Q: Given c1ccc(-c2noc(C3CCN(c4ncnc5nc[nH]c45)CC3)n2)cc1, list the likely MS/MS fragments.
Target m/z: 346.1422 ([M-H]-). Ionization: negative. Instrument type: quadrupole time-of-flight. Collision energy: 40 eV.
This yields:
strong (>30%): 117.046 [C7H5N2-] 134.048 [C5H4N5-] 146.048 [C6H4N5-] 160.063 [C7H6N5-] 186.079 [C9H8N5-] 200.094 [C10H10N5-] 214.075
medium (5-30%): 133.039 [C7H5N2O-] 198.079 227.106 228.089 346.142 [C18H16N7O-]
Ion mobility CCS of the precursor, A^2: 193.0
